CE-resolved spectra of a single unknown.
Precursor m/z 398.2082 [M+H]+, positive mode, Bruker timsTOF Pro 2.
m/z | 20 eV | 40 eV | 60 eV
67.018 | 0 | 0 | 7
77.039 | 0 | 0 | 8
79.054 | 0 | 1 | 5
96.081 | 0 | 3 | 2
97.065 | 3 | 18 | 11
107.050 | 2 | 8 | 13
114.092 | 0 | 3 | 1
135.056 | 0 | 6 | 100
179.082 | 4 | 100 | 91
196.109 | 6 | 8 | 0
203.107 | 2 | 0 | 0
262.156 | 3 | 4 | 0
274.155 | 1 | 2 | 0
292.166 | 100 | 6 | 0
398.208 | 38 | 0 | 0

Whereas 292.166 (C15H22N3O3+) is the most intense fragment under gentle conditions, 135.056 (C7H7N2O+) prevails under harsh ones.
Annotate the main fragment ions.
292.166 C15H22N3O3+; 179.082 C9H11N2O2+; 135.056 C7H7N2O+; 107.050 C7H7O+; 97.065 C6H9O+
Formula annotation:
C22H27N3O4
Tentative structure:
CC1Cc2c(C(=O)N3Cc4ccccc4OC4(CCOCC4)C3)n[nH]c2C(C)O1
